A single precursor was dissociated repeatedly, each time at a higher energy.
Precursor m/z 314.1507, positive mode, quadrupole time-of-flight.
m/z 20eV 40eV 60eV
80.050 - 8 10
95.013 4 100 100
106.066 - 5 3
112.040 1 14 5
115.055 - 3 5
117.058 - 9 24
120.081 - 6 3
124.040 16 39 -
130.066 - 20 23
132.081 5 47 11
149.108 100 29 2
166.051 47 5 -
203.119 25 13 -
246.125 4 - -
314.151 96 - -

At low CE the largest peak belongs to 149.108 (C9H13N2+); by high CE, 95.013 (C5H3O2+) is largest.
Adduct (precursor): [M+H]+. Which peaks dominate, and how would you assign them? 203.119 C12H15N2O+, 166.051 C8H8NO3+, 149.108 C9H13N2+, 132.081 C9H10N+, 130.066 C9H8N+, 124.040 C6H6NO2+, 117.058 C8H7N+, 112.040 C5H6NO2+. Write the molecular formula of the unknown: C17H19N3O3. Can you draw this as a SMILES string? O=C(NCCC(=O)N1CCCC1c1cccnc1)c1ccco1.
